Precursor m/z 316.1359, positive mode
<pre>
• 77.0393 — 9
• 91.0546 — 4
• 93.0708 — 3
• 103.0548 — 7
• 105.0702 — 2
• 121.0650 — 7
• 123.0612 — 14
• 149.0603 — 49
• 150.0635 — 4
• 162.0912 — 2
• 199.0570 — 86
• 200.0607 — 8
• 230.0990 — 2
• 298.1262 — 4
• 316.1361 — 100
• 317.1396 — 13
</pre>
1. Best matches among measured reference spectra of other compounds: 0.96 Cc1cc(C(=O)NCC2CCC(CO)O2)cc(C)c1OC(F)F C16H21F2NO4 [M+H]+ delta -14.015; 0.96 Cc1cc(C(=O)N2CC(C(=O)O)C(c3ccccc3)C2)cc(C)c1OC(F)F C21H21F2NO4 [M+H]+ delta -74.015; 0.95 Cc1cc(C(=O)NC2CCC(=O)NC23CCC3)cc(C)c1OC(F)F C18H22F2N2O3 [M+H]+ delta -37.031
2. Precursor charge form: [M+H]+
3. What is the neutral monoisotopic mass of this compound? 315.1282
4. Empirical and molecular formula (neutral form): C15H19F2NO4
5. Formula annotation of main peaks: 298.1262 C15H18F2NO3+, 199.0570 C10H9F2O2+, 121.0650 C8H9O+, 91.0546 C7H7+
6. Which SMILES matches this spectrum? Cc1cc(C(=O)N(C)C2COCC2O)cc(C)c1OC(F)F
7. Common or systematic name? 4-(difluoromethoxy)-N-[(3R,4S)-4-hydroxyoxolan-3-yl]-N,3,5-trimethylbenzamide
8. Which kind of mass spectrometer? Bruker timsTOF Pro 2
9. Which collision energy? 20/40/60 eV combined
10. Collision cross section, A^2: 172.1
